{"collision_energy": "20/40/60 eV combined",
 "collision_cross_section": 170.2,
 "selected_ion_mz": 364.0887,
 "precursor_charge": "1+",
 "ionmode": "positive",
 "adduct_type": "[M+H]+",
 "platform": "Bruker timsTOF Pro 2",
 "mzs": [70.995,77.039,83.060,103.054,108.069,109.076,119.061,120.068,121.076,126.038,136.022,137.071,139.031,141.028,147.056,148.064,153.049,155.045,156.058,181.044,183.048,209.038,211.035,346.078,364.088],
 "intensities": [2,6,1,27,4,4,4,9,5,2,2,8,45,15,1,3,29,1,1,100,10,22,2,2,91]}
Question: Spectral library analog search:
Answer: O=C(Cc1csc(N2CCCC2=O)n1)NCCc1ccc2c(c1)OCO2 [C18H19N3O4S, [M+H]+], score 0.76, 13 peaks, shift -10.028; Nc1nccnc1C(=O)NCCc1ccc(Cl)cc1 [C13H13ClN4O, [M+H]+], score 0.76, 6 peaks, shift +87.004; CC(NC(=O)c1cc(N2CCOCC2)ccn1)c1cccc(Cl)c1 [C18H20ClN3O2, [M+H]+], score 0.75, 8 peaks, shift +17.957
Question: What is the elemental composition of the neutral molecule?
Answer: C17H18ClN3O2S
Question: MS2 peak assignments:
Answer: 181.044 C8H9N2OS+, 153.049 C7H9N2S+, 139.031 C8H8Cl+
Question: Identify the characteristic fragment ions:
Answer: 77.039 = phenyl
Question: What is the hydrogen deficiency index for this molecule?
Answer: 10
Question: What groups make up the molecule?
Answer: amide; lactam; benzene ring; thiazole; aryl chloride
Question: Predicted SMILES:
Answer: O=C(Cc1csc(N2CCCC2=O)n1)NCCc1ccc(Cl)cc1
Question: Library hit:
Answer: N-[2-(4-chlorophenyl)ethyl]-2-[2-(2-oxopyrrolidin-1-yl)-1,3-thiazol-4-yl]acetamide
